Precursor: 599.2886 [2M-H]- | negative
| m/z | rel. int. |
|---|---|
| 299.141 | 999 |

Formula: C17H20N2O3
Instrument: Bruker timsTOF Pro 2
Collision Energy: 20 eV
Ccs: 240.1
